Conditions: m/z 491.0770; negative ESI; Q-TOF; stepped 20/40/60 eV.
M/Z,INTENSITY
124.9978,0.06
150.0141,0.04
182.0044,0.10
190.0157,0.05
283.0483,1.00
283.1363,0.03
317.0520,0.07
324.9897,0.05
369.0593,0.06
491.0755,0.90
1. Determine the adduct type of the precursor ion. [M+HCOO]-
2. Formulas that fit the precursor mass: C16H14F4N6O3S (+0.8 ppm), C12H22N4O10S2 (+2.4 ppm), C13H18F4N6O3S2 (-6.7 ppm); 375 CHNOPSFCl formulas within 10 ppm
3. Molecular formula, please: C16H14F4N6O3S
4. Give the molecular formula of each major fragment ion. 324.9897 C13H4F3N2O3S-, 283.0483 C8H10F3N4O2S-
5. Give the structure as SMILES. Cn1nncc1S(=O)(=O)N1CCC(c2nc(-c3ccc(F)cc3)no2)(C(F)(F)F)C1
